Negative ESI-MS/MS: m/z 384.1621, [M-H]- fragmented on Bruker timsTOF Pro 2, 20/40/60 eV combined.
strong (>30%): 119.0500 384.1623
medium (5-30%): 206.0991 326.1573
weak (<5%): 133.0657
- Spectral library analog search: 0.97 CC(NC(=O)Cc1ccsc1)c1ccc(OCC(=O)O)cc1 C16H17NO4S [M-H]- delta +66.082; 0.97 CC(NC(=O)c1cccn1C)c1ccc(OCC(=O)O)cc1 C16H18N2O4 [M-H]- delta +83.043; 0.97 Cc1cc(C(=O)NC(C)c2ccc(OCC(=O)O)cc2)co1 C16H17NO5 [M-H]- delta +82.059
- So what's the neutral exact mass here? 385.1689
- Candidate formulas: C22H24FNO4 (+1.1 ppm), C14H31N3O5S2 (-3.0 ppm), C17H24F5NO3 (+4.5 ppm), C22H27NO3S (-4.6 ppm); 79 CHNOPSFCl formulas within 10 ppm
- Neutral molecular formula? C22H24FNO4
- Proposed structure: CC(NC(=O)C1(c2ccc(F)cc2)CCCC1)c1ccc(OCC(=O)O)cc1
- Library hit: 2-[4-(1-{[1-(4-fluorophenyl)cyclopentyl]formamido}ethyl)phenoxy]acetic acid
